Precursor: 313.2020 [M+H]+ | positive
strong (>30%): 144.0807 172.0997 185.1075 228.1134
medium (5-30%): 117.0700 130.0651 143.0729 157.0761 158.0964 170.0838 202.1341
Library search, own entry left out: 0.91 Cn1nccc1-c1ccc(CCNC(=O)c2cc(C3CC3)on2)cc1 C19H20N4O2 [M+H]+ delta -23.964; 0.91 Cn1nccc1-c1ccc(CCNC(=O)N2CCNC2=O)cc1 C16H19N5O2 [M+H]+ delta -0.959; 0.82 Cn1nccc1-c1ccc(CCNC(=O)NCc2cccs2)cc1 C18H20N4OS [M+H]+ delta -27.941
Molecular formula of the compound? C18H24N4O
The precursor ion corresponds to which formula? C18H25N4O+
2D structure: Cn1nccc1-c1ccc(CCNC(=O)NC2CCCC2)cc1
MS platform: Orbitrap ID-X
Energy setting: 60% (normalized)
